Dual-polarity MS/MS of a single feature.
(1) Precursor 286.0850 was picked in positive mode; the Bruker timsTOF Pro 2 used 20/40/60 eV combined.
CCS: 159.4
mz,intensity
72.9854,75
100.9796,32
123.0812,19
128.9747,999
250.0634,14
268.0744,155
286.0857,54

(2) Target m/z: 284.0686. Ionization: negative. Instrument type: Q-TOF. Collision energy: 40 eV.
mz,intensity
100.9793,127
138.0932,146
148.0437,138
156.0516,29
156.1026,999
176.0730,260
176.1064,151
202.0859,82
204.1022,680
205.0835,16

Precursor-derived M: 285.0777 from 286.0850 as [M+H]+; 285.0759 from 284.0686 as [M-H]-.
- Determine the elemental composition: C13H16ClNO4
- Assign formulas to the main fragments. from the [M+H]+ precursor, 268.0744 C13H15ClNO3+; 128.9747 C5H2ClO2+; 100.9796 C4H2ClO+; 72.9854 C3H2Cl+
- What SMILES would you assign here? O=C(O)CCC1CCCCN1C(=O)c1ccc(Cl)o1
- Compound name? 3-[1-(5-chlorofuran-2-carbonyl)piperidin-2-yl]propanoic acid
